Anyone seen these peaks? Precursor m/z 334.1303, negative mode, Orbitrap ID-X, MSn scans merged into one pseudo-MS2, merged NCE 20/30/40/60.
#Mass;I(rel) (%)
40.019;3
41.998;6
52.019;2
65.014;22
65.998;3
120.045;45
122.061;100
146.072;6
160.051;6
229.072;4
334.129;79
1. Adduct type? [M-H]-
2. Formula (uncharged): C18H17N5O2
3. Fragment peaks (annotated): 122.061 C7H8NO-; 120.045 C7H6NO-; 41.998 CNO-
4. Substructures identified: amide, phenol, aniline nitrogen, benzene ring, pyrimidine
5. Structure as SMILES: Cc1ccc(O)cc1Nc1ccnc(Nc2cccc(C(N)=O)c2)n1
6. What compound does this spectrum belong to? Lck inhibitor 2
